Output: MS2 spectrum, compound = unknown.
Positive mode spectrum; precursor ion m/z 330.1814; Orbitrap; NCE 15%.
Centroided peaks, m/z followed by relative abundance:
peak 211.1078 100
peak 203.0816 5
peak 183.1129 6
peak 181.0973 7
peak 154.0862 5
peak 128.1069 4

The [M+H]+ assignment implies a neutral mass of 330.1814 - 1.0073 = 329.1741 Da.
For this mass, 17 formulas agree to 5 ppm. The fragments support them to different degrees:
C9H25FN7O3P +0.2 ppm, 86%
C18H23N3O3 +0.6 ppm, 100%
C15H24FN3O4 -2.9 ppm, 96%
Of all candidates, C18H23N3O3 explains the product ions best (+0.6 ppm, RDBE 9).
Going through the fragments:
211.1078 C10H15N2O3+, loss of C8H9N
203.0816 C11H11N2O2+, loss of C7H13NO
183.1129 C9H15N2O2+, loss of C9H9NO
181.0973 C9H13N2O2+, loss of C9H11NO
154.0862 C8H12NO2+, loss of C10H12N2O
128.1069 C7H14NO+, loss of C11H10N2O2
Substructure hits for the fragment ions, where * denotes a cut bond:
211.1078 *C(=O)CNC(=O)N1CCC2(CCO2)CC1
203.0816 *C(=O)NCC(=O)N1CCc2ccccc21
183.1129 *CNC(=O)N1CCC2(CCO2)CC1
181.0973 *CNC(=O)N1CCC2(CCO2)CC1
These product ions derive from O=C(NCC(=O)N1CCc2ccccc21)N1CCC2(CCO2)CC1, molecular formula C18H23N3O3.
